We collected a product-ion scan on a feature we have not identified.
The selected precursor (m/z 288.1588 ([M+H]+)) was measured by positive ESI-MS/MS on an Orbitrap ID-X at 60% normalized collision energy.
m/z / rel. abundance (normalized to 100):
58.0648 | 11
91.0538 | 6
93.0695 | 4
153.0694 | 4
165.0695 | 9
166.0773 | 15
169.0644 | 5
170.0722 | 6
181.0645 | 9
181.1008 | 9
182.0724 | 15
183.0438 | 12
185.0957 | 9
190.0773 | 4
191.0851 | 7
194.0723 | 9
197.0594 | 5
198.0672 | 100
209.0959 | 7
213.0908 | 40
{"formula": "C17H21NO3", "np_class": "Alkaloids > Tyrosine alkaloids", "name": "Epigalantamine", "smiles": "COc1ccc2c3c1OC1CC(O)C=CC31CCN(C)C2", "main_family": "Amaryllidaceae"}
